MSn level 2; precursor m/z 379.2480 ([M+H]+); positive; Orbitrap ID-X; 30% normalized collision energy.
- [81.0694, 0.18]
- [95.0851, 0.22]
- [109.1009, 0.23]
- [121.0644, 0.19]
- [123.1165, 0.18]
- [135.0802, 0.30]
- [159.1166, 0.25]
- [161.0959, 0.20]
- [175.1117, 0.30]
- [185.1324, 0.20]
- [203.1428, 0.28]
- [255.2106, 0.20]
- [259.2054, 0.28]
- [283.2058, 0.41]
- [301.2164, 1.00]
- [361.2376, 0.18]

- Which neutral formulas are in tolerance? C18H30F4N4 (+0.2 ppm), C22H34O5 (+0.3 ppm), C17H35ClN4O3 (+2.5 ppm), C15H31F5N4O (-2.9 ppm), C23H30N4O (-3.3 ppm); 15 CHNOPSFCl formulas within 5 ppm
- What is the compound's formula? C22H34O5
- Major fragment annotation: 301.2164 C20H29O2+; 283.2058 C20H27O+; 259.2054 C18H27O+; 203.1428 C14H19O+; 175.1117 C12H15O+; 159.1166 C12H15+; 135.0802 C9H11O+; 109.1009 C8H13+
- Compound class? Prenol lipids / Diterpenoids
- Canonical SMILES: CC(=O)OCC1=CC(=O)CC2C1(C)CCC(C)C2(C)CCC(C)CC(=O)O
